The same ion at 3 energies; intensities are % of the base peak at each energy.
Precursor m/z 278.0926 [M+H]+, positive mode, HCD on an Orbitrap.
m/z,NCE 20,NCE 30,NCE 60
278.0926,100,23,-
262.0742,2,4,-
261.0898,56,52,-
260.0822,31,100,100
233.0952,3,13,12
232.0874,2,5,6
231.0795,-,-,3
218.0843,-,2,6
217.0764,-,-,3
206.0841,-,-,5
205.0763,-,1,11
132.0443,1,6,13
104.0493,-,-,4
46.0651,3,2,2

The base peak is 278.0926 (C16H12N3O2+) when the collision energy is low and 260.0822 (C16H10N3O+) when it is high.
Can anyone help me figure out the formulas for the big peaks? 261.0898 C16H11N3O+; 260.0822 C16H10N3O+; 233.0952 C15H11N3+; 132.0443 C8H6NO+
What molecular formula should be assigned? C16H11N3O2
Name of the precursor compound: INDIRUBIN-3'-MONOXIME
Can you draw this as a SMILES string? N(=O)c1c(-c2c(O)[nH]c3ccccc23)[nH]c2ccccc12
